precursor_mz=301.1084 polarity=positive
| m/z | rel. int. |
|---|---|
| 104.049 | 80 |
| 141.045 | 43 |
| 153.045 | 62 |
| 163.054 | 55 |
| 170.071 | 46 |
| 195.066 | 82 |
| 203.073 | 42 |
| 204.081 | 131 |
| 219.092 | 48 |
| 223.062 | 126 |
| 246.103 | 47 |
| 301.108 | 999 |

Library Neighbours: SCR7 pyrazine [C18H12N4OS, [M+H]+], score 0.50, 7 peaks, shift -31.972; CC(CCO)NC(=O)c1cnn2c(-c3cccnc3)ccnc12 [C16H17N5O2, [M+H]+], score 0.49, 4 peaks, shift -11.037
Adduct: [M+H]+
Candidate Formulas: C18H12N4O (0.0 ppm), C15H21FOS2 (-2.2 ppm), C11H18F2O7 (-3.1 ppm), C8H18FN4O5P (+4.1 ppm), C17H16O5 (+4.5 ppm); 22 CHNOPSFCl formulas within 5 ppm
Formula: C18H12N4O
Fragments: 223.062 C12H7N4O+; 195.066 C11H7N4+
Smiles: O=c1ncnc2[nH]c(-c3ccccc3)c(-c3ccccc3)nc1-2
Name: 6,7-diphenylpteridin-4-ol
Instrument: Orbitrap ID-X, MSn scans merged into one pseudo-MS2
Collision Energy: NCE 20/40/60 merged
